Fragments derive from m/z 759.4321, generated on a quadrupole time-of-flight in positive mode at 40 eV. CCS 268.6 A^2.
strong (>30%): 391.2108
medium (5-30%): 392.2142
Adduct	[2M+Na]+
Formula	C21H28N4O2
Fragments	391.2108 C21H28N4NaO2+
